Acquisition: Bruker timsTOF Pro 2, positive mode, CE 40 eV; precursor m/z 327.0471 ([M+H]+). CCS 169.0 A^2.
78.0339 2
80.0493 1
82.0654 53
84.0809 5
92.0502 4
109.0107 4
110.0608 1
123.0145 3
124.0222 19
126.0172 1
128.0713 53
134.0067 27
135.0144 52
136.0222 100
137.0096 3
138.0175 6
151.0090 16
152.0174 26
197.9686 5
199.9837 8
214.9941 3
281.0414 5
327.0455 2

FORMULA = C13H14N2O4S2
SMILES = CC1CCC(C(=O)O)N1S(=O)(=O)c1cnc2ccsc2c1
